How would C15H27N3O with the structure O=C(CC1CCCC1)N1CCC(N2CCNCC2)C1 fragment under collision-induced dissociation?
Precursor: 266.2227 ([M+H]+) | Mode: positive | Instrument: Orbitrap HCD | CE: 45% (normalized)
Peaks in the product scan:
strong (>30%): 55.0540 70.0647 83.0851 128.1177 156.1489 180.1378
medium (5-30%): 87.0913 111.0915
